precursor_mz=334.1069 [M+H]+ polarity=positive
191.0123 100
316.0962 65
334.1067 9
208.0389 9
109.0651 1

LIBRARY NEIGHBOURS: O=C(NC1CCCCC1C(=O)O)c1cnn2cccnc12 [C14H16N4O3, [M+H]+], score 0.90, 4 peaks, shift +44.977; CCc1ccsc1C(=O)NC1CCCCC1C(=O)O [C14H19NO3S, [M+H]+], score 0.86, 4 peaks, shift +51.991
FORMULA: C15H15F4NO3
NEUTRAL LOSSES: H2O (water) to 316.0962
GROUPS: carboxylic acid; amide; benzene ring; trifluoromethyl; aryl fluoride
SMILES: O=C(NC1CCC(C(=O)O)CC1)c1cc(C(F)(F)F)ccc1F
INSTRUMENT: Bruker timsTOF Pro 2
COLLISION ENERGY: 20 eV
CCS: 170.1
